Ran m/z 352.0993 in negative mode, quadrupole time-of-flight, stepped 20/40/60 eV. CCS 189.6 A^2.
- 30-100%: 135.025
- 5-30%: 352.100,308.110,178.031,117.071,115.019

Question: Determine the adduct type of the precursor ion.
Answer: [M-H]-
Question: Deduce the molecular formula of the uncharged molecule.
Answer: C20H16FNO4
Question: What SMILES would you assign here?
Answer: c1ccc(F)c2oc(C(=O)N3CC(C(=O)O)C(c4ccccc4)C3)cc12
